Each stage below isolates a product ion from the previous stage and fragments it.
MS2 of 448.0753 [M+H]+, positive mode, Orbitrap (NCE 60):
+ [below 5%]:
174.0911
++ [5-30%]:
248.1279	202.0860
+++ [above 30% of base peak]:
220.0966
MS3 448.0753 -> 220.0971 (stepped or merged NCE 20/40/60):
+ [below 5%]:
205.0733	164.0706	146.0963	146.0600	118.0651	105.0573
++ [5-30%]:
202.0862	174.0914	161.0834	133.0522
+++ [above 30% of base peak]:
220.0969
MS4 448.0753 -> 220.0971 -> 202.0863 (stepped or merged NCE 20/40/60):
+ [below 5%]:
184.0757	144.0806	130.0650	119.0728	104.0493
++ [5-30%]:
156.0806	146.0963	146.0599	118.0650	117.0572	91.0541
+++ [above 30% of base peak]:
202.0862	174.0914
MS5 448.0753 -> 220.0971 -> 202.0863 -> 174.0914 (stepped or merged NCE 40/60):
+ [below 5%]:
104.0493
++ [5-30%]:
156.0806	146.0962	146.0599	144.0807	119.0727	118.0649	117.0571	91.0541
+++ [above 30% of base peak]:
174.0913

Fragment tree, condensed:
C21H23BrNO5+ -(C9H9BrO2)-> C12H14NO3+ -(H2O)-> C12H12NO2+ -(CO)-> C11H12NO+
Question: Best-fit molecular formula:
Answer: C21H22BrNO5
Question: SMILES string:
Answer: CCOC(=O)C1=C(CC)NC2=C(C(=O)CCC2)C1c1cc2c(cc1Br)OCO2
